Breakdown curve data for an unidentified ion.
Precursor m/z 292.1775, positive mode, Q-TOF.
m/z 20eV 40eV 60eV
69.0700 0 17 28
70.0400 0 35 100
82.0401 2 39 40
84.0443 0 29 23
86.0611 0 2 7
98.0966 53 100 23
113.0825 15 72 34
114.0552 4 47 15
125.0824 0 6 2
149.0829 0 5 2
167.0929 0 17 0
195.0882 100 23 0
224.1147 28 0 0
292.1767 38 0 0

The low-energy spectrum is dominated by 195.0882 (C8H11N4O2+), the high-energy spectrum by 70.0400 (C2H4N3+).
1. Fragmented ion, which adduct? [M+H]+
2. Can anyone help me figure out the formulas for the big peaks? 224.1147 C9H14N5O2+; 195.0882 C8H11N4O2+; 167.0929 C7H11N4O+; 114.0552 C5H8NO2+; 113.0825 C4H9N4+; 98.0966 C6H12N+; 84.0443 C4H6NO+; 82.0401 C3H4N3+
3. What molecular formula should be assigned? C14H21N5O2
4. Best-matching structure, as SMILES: CN(Cc1nnc[nH]1)C(=O)C1CC(=O)N(C2CCCC2)C1
